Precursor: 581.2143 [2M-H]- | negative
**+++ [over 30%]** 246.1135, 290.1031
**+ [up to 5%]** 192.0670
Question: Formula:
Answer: C15H17NO5
Question: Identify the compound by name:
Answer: 1-(3,4-dihydro-2H-1,5-benzodioxepine-7-carbonyl)pyrrolidine-3-carboxylic acid
Question: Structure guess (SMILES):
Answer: OC(=O)C1CCN(C(=O)c2ccc3c(c2)OCCCO3)C1
Question: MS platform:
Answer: Bruker timsTOF Pro 2
Question: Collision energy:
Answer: 40 eV
Question: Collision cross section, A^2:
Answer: 225.7
